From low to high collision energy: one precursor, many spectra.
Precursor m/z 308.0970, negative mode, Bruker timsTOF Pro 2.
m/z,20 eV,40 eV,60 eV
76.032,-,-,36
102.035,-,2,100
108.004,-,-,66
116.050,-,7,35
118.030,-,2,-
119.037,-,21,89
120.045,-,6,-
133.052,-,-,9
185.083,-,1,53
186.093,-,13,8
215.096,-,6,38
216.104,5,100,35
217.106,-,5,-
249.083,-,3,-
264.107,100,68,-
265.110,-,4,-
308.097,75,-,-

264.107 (C14H18NO2S-) is most intense at low collision energy but is overtaken by 102.035 (C7H4N-) at high collision energy.
Q: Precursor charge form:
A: [M-H]-
Q: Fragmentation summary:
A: 264.107 C14H18NO2S-; 216.104 C13H14NO2-; 215.096 C13H13NO2-; 186.093 C12H12NO-; 119.037 C7H5NO-; 116.050 C8H6N-; 102.035 C7H4N-; 76.032 C6H4-
Q: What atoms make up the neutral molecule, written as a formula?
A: C15H19NO4S
Q: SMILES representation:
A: CSC1(CNC(=O)c2ccc(C(=O)O)cc2)CCOCC1
Q: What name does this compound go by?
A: 4-({[4-(methylsulfanyl)oxan-4-yl]methyl}carbamoyl)benzoic acid
